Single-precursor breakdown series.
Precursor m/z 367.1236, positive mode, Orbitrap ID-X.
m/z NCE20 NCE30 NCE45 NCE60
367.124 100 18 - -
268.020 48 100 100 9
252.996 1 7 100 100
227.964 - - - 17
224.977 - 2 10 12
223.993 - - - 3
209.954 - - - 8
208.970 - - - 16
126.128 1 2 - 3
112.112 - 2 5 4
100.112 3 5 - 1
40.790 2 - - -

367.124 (C18H24ClN2O2S+) dominates at low energy and 252.996 (C11H8ClNO2S+) at high energy.
Which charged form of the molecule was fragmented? [M+H]+
Composition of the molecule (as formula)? C18H23ClN2O2S
Structure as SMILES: COc1c(C(=O)NCCN2CCCCC2C)sc2cc(Cl)ccc12
Name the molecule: 6-chloro-3-methoxy-N-[2-(2-methylpiperidin-1-yl)ethyl]-1-benzothiophene-2-carboxamide
